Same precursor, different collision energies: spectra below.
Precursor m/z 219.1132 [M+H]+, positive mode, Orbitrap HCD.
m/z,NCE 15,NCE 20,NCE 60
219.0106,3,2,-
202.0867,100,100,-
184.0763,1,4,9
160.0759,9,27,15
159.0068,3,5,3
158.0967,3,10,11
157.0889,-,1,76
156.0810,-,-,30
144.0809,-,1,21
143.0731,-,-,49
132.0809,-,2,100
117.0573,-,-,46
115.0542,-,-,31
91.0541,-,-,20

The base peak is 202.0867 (C12H12NO2+) when the collision energy is low and 132.0809 (C9H10N+) when it is high.
formula: C12H14N2O2
np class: Amino acids and Peptides > Small peptides
smiles: Cn1cc(CC(N)C(=O)O)c2ccccc21
name: 1-Methyl-L-tryptophan
